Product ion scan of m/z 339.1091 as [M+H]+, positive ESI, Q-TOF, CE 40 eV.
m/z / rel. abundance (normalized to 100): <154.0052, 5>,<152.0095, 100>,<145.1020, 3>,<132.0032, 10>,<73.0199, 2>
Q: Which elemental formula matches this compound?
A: C15H16F2N4OS
Q: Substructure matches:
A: urea; benzene ring
Q: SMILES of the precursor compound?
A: O=C(NCC1CCCc2ccccc21)Nc1nnc(C(F)F)s1
